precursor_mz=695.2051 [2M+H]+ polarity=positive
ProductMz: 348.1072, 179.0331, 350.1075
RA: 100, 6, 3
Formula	C15H16F3NO5
Precursor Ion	C30H33F6N2O10+
Instrument	Bruker timsTOF Pro 2
Collision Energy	40 eV
Ccs	243.8
